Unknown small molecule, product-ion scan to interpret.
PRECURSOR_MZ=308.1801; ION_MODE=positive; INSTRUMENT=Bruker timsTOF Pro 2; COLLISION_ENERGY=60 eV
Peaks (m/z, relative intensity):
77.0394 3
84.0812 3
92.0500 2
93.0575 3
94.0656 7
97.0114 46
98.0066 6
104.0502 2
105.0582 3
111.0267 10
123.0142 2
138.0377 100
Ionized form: [M+H]+. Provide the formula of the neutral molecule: C16H25N3OS. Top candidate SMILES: CC(C)C(NCc1nc2c(s1)CCC2)C(=O)N1CCCC1.
